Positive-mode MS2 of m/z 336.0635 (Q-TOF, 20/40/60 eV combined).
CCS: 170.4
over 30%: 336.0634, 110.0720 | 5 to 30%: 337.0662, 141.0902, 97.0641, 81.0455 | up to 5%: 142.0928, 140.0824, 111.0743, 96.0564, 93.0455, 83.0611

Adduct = [M+H]+
Formula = C12H12F3N3O3S
Groups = alcohol, aniline nitrogen, sulfonamide, benzene ring, pyrazole, aryl fluoride
Name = 3,4,5-trifluoro-N-[1-(2-hydroxyethyl)-5-methyl-1H-pyrazol-3-yl]benzene-1-sulfonamide
Smiles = Cc1cc(NS(=O)(=O)c2cc(F)c(F)c(F)c2)nn1CCO
